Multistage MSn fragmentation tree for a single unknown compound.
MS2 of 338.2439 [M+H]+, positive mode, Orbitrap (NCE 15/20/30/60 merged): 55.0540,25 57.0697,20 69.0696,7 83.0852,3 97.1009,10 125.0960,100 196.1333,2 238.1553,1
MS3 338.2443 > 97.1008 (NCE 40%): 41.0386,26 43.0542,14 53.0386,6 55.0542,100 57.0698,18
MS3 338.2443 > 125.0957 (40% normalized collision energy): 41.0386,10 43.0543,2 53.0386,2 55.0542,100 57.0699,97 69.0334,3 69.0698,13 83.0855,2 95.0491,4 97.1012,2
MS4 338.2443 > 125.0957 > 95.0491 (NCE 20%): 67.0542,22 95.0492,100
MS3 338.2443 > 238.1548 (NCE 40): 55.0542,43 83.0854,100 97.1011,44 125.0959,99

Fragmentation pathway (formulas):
C18H32N3O3+ -(C11H19N3O3)-> C7H13+
C18H32N3O3+ -(C10H19N3O2)-> C8H13O+ -(C2H6)-> C6H7O+
C18H32N3O3+ -(C6H12O)-> C12H20N3O2+
State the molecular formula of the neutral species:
C18H31N3O3
Predicted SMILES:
C1(C(=O)N(C)Cc2nc(C(C)OCC(C)C)no2)C(C)(C)C1(C)C
